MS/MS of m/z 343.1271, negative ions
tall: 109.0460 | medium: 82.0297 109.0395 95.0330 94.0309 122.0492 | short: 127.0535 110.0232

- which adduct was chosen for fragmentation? [M-H]-
- State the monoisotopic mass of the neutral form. 344.1336
- Formula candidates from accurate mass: C19H18F2N2O2 (+2.2 ppm), C8H22Cl2N10O (-3.3 ppm), C13H20F4N2O4 (-4.5 ppm), C15H25N2O3PS (+5.9 ppm), C13H23ClF2N2O4 (+8.5 ppm); 72 CHNOPSFCl formulas within 10 ppm
- Provide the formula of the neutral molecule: C19H18F2N2O2
- Annotate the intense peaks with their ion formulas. 109.0460 C7H6F-; 109.0395 C5H5N2O-; 82.0297 C4H4NO-
- 2D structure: O=C1CCC(C(=O)NC(Cc2cccc(F)c2)c2cccc(F)c2)N1
- Which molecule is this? (2R)-N-[1,2-bis(3-fluorophenyl)ethyl]-5-oxopyrrolidine-2-carboxamide
- Instrument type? Bruker timsTOF Pro 2
- Energy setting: 60 eV
- Collision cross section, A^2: 181.3
